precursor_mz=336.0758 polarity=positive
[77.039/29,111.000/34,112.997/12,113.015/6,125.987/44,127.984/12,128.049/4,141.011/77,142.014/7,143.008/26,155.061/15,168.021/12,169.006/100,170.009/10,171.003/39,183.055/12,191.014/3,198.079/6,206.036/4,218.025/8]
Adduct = [M+H]+
Neutral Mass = 335.0673
Candidate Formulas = C12H21Cl2F2NOS (-1.1 ppm), C15H14ClN3O4 (+3.7 ppm), C10H14FN5O5S (-4.3 ppm), C13H18FNO4S2 (+7.1 ppm), C16H9N5O4 (+9.2 ppm); 88 CHNOPSFCl formulas within 10 ppm
Formula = C15H14ClN3O4
Smiles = COc1cc(Cl)cc(C(=O)Nc2cnc(OC)c(C(N)=O)c2)c1
Name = 5-(3-chloro-5-methoxybenzamido)-2-methoxypyridine-3-carboxamide
Instrument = Bruker timsTOF Pro 2
Collision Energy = 60 eV
Ccs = 184.7
